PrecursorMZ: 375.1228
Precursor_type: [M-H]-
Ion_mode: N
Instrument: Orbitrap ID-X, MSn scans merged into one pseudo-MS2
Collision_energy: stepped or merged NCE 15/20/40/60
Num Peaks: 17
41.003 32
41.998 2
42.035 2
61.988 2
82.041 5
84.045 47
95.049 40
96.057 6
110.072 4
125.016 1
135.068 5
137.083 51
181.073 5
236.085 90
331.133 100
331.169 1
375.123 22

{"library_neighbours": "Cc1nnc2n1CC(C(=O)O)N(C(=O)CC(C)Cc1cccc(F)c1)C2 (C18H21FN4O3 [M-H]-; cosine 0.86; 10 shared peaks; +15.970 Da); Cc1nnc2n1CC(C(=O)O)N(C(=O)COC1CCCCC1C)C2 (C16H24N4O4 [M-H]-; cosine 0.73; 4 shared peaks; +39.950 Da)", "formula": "C18H21ClN4O3", "diagnostic_ions": "41.998 = cyanate", "name": "7-[4-(4-chlorophenyl)-3-methylbutanoyl]-3-methyl-5H,6H,7H,8H-[1,2,4]triazolo[4,3-a]pyrazine-6-carboxylic acid", "smiles": "Cc1nnc2n1CC(C(=O)O)N(C(=O)CC(C)Cc1ccc(Cl)cc1)C2"}
